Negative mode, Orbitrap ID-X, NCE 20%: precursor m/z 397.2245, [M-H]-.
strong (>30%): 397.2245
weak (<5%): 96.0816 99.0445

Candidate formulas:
C22H30N4O3 (0.0 ppm), C21H38Cl2F2 (-0.2 ppm), C14H32ClFN8O2 (-0.8 ppm), C22H38O2S2 (+1.1 ppm); 29 CHNOPSFCl formulas within 5 ppm
From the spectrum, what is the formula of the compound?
C22H30N4O3
Sum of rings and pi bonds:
10
Which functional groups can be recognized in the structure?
urea; benzene ring; morpholine; pyrazole
Structural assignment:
N(C(=O)N1CCOC2(CCCOC2)C1)c1ccnn1Cc1ccc(C(C)C)cc1
